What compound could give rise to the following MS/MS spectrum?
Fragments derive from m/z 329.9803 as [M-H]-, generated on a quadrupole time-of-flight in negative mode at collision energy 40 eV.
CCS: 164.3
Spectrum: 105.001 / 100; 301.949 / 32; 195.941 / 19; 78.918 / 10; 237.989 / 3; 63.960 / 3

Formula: C12H14BrNO3S
Smiles: c12cccc(Br)c1OCCC2NS(=O)(=O)C1CC1
